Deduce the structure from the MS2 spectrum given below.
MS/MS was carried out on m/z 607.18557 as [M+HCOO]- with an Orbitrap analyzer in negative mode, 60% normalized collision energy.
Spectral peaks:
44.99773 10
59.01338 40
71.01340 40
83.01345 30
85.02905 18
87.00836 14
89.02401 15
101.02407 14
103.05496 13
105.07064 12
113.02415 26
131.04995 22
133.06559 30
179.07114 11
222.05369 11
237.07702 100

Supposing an [M+HCOO]- ion, M works out to 607.18557 - 44.9982 = 562.1874 Da.
319 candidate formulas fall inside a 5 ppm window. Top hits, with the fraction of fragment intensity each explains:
C22H33F3O13 +0.1 ppm, 100%
C28H34O10S +0.2 ppm, 100%
C26H28F2N4O8 -0.3 ppm, 100%
C22H24F6N8O3 -0.3 ppm, 100%
C24H34O15 -4.3 ppm, 100%
Result: C24H34O15 (-4.3 ppm, RDBE 8). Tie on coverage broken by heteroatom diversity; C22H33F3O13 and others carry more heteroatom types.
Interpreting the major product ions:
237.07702 C12H13O5-, loss of C13H22O12
133.06559 C9H9O-, loss of C16H26O16
131.04995 C9H7O-, loss of C16H28O16
113.02415 C5H5O3-, loss of C20H30O14; hexuronic-acid or hexose ring fragment
89.02401 C3H5O3-, loss of C22H30O14
85.02905 C4H5O2-, loss of C21H30O15
83.01345 C4H3O2-, loss of C21H32O15
71.01340 C3H3O2-, loss of C22H32O15
59.01338 C2H3O2-, loss of C23H32O15; acetate or sugar cross-ring ion
Observed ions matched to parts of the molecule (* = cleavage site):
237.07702 *OC(=O)C=Cc1cc(OC)c(OC)c(OC)c1
71.01340 *C=CC(=O)O*
Chemical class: Phenylpropanoids and polyketides > Cinnamic acids and derivatives
Reported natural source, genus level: Polygala
These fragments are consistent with Glomeratose A, C24H34O15 (COc1cc(C=CC(=O)OC2C(O)C(CO)OC2(CO)OC2OC(CO)C(O)C(O)C2O)cc(OC)c1OC).
